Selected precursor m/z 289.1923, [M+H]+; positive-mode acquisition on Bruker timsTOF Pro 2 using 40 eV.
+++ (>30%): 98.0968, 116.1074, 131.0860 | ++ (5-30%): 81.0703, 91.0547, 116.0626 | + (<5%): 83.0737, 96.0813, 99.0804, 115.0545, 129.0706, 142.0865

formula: C17H24N2O2
groups: alcohol, urea, benzene ring, pyrrolidine
smiles: C1(C)CCN(C(=O)NCc2ccc3c(c2)CCC3)C1CO
name: N-[(2,3-dihydro-1H-inden-5-yl)methyl]-2-(hydroxymethyl)-3-methylpyrrolidine-1-carboxamide
